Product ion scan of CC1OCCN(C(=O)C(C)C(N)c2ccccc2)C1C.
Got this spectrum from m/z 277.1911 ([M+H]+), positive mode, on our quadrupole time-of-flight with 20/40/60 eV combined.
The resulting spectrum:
70.0292|0.06 "C3H4NO+"
72.0447|0.06 "C3H6NO+"
79.0545|0.05 "C6H7+"
86.0605|0.12 "C4H8NO+"
88.0398|0.06 "C3H6NO2+"
91.0548|0.05 "C7H7+"
106.0657|0.28 "C7H8N+"
114.0918|0.10 "C6H12NO+"
116.1074|0.08 "C6H14NO+"
142.0867|1.00 "C7H12NO2+"
172.1338|0.09 "C9H18NO2+"
277.1917|0.09 "C16H25N2O2+"
